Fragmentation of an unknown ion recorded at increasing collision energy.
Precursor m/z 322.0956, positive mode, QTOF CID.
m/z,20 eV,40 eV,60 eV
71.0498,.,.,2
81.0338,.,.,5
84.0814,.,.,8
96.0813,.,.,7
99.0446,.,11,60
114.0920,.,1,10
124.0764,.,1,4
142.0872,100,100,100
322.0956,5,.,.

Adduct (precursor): [M+H]+. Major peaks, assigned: 142.0872 C7H12NO2+, 99.0446 C5H7O2+. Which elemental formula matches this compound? C15H16ClN3O3. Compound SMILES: O=C(O)C1CCCN(Cc2nc(-c3ccc(Cl)cc3)no2)C1.
